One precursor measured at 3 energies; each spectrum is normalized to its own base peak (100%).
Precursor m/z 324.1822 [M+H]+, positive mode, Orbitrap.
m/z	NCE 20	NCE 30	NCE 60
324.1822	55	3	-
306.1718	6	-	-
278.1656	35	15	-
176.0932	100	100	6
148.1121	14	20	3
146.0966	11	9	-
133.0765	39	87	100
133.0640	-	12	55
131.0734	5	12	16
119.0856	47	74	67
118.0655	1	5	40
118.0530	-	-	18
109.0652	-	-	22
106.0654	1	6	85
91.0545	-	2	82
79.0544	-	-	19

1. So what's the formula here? C18H21N5O
2. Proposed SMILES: Cc1ccc(-n2nnnc2NCC(O)c2cc(C)cc(C)c2)cc1
